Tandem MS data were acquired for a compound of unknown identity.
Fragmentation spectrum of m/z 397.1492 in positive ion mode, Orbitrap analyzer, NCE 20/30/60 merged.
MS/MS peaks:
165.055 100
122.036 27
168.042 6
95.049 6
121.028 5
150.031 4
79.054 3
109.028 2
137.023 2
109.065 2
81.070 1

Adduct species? [M+H]+. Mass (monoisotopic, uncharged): 396.1409. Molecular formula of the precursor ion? C18H20F3N4O3+. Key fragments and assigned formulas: 165.055 C9H9O3+, 121.028 C7H5O2+, 95.049 C6H7O+. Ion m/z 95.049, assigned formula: C6H7O+. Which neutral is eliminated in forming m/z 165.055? C9H11F3N4. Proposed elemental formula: C18H19F3N4O3. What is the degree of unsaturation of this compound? 10. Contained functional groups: amide; methoxy; aniline nitrogen; benzene ring; piperazine; trifluoromethyl. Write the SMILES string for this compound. COc1cccc(C(=O)N2CCN(c3ccc(C(F)(F)F)nn3)CC2)c1OC.
